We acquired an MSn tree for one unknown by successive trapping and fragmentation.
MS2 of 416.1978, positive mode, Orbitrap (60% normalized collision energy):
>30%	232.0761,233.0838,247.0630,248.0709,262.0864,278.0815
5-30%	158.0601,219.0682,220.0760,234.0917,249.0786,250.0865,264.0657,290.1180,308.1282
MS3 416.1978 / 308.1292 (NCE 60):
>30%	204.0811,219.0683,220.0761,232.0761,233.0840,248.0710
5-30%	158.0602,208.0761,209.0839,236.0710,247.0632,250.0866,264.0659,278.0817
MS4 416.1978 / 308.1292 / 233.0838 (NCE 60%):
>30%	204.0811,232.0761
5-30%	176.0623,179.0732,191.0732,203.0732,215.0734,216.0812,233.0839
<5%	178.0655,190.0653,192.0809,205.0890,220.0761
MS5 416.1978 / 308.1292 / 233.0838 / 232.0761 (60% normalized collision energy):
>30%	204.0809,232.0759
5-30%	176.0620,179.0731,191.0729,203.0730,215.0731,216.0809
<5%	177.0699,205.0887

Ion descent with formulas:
C25H26N3O3+, minus C6H8N2 gives C19H18NO3+, minus C3H7O2 gives C16H11NO+, minus H gives C16H10NO+
Precursor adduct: [M+H]+
Proposed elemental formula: C25H25N3O3
Top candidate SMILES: CCOc1cc(C(Nc2cc(C)ccn2)c2ccc3cccnc3c2O)ccc1OC
